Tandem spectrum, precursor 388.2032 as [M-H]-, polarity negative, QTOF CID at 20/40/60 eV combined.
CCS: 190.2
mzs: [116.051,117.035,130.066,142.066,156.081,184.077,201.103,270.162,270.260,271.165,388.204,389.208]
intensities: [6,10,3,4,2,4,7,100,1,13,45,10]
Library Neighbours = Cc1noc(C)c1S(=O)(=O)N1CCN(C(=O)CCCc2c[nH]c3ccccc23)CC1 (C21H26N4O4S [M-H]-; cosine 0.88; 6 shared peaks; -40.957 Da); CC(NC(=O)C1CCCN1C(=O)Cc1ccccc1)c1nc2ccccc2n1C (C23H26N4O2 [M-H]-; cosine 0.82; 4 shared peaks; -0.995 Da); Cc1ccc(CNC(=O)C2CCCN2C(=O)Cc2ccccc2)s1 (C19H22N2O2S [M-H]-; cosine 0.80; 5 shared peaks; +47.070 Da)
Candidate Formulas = C24H27N3O2 (+0.4 ppm), C21H31ClF3N (+2.0 ppm), C19H28ClN7 (+2.6 ppm); 62 CHNOPSFCl formulas within 10 ppm
Formula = C24H27N3O2
Groups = amide; benzene ring; indole; piperazine
Name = 4-(1H-indol-3-yl)-1-[4-(2-phenylacetyl)piperazin-1-yl]butan-1-one
Smiles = O=C(CCCc1c[nH]c2ccccc12)N1CCN(C(=O)Cc2ccccc2)CC1
